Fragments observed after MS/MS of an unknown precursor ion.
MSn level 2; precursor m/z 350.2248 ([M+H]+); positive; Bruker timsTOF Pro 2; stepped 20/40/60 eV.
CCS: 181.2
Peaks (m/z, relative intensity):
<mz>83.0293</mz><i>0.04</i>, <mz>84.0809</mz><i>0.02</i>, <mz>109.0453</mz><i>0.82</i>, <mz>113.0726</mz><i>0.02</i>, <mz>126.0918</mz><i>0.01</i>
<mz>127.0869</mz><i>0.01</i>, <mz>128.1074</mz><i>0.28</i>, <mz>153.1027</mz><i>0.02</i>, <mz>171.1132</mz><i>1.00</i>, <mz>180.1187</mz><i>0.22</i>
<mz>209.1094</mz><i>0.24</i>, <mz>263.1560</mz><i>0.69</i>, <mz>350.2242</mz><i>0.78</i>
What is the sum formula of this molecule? C19H28FN3O2. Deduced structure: CC(CN1CCOCC1)NC(=O)N(Cc1ccccc1F)C1CCC1.
